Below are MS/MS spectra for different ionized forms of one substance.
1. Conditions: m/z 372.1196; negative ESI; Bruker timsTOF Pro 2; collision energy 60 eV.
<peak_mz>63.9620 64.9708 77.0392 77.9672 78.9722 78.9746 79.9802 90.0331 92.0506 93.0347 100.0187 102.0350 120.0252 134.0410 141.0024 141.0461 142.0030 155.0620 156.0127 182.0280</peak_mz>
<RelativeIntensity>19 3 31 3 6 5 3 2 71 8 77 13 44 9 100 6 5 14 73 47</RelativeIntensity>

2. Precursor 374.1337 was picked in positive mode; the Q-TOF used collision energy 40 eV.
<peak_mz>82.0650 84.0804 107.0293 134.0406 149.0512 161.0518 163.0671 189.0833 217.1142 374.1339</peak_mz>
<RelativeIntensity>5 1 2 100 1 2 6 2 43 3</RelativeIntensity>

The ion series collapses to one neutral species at 373.1269 from 372.1196 as [M-H]-, 373.1264 from 374.1337 as [M+H]+.
Chemical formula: C19H20FN3O2S. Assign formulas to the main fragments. from the [M-H]- precursor, 182.0280 C8H8NO2S-, 156.0127 C6H6NO2S-, 141.0024 C6H5O2S-, 100.0187 C7H2N-, 92.0506 C6H6N-. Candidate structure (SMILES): c1ccccc1S(=O)(=O)NC1CCN(Cc2ccc(C#N)cc2F)CC1.
